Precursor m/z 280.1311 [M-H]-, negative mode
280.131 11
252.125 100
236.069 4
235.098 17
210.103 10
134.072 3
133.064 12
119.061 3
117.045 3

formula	C14H15N7
precursor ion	C14H14N7-
smiles	N=C(N)c1ccc(N=NNc2ccc(C(=N)N)cc2)cc1
name	Diminazene
instrument	Orbitrap ID-X
collision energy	NCE 30%
